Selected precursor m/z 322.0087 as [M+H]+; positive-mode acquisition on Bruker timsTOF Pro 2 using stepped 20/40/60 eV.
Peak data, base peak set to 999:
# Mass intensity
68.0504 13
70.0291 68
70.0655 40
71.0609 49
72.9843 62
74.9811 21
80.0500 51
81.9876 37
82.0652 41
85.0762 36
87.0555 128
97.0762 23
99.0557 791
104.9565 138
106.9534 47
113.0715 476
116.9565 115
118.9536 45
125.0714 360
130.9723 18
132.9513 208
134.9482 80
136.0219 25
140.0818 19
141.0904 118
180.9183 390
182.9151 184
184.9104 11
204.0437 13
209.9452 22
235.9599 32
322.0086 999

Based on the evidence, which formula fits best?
C10H12ClN3O3S2
Which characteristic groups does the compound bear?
sulfonamide, urea, thiophene, aryl chloride
Structure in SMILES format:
O=C1NCCN1C1CN(S(=O)(=O)c2sccc2Cl)C1
